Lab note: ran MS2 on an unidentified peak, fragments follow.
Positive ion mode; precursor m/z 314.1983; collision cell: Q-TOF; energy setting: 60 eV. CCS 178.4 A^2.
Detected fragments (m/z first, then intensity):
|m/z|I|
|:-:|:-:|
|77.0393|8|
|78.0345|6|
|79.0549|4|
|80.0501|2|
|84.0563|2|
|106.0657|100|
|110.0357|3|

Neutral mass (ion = [M+H]+): 314.1983 - 1.0073 = 313.1910 Da.
Tolerance 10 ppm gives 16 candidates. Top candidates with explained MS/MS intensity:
C14H24FN5O2 -1.2 ppm, 100%
C17H23N5O +2.4 ppm, 100%
C15H28N3O2P -2.8 ppm, 100%
C16H28ClN3O -3.4 ppm, 100%
C16H27NO5 +6.7 ppm, 100%
Equally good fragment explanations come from C17H23N5O and C16H27NO5. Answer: C17H23N5O, with +2.4 ppm error and RDBE 9.
Main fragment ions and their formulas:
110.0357 C4H4N3O+, loss of C13H20N2
106.0657 C7H8N+, loss of C10H16N4O
79.0549 C6H7+, loss of C11H17N5O
78.0345 C5H4N+, loss of C12H20N4O
77.0393 C6H5+, loss of C11H19N5O
Bond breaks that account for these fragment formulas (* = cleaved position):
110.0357 *C(=O)Nc1ccn(*)n1
106.0657 *CCc1ccncc1
78.0345 *c1ccncc1
Result: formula C17H23N5O, SMILES O=C(NCC1CCCC1)Nc1ccn(CCc2ccncc2)n1
